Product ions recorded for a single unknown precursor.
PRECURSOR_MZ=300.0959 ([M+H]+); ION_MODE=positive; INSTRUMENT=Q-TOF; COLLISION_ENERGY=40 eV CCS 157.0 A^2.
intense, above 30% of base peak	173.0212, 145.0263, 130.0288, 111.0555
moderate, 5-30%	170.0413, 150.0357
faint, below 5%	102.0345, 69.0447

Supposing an [M+H]+ ion, M works out to 300.0959 - 1.0073 = 299.0886 Da.
Formula: C13H12F3N3O2, +1.5 ppm, RDBE 8 (one of 39 candidates at 10 ppm).
Fragment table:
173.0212 C8H4F3O+, loss of C5H9N3O
170.0413 C8H6F2NO+, loss of C5H7FN2O
145.0263 C7H4F3+, loss of C6H9N3O2
130.0288 C8H4NO+, loss of C5H9F3N2O
111.0555 C5H7N2O+, loss of C8H6F3NO
Substructure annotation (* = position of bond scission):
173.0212 *C(=O)c1ccccc1C(F)(F)F
145.0263 *c1ccccc1C(F)(F)F
130.0288 *CNC(=O)c1ccccc1*
111.0555 *CCc1nc(C)no1
Identified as Cc1noc(CCNC(=O)c2ccccc2C(F)(F)F)n1 (molecular formula C13H12F3N3O2).
